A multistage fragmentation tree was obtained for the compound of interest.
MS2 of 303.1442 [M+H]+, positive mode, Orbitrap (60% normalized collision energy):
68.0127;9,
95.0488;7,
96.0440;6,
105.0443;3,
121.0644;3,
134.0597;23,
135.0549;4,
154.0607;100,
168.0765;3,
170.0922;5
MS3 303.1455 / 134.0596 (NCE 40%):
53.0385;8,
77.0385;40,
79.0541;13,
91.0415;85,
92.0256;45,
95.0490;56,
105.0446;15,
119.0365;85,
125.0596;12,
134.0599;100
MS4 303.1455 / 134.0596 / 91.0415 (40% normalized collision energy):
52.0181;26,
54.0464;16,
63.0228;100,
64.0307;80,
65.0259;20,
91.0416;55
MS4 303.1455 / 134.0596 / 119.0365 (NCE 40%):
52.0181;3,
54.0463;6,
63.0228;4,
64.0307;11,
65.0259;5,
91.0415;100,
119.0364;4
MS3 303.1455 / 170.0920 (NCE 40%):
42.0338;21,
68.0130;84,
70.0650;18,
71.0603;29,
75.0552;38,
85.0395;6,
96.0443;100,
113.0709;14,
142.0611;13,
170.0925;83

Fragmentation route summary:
C15H19N4O3+, minus C7H11N3O2 gives C8H8NO+, minus C2H3O gives C6H5N+
C15H19N4O3+, minus C7H11N3O2 gives C8H8NO+, minus CH3 gives C7H5NO+
C15H19N4O3+, minus C8H7NO gives C7H12N3O2+
Formula: C15H18N4O3
Smiles: CCN(N=Cc1ccc(OC)cc1)c1cc(=O)n(C)c(=O)[nH]1
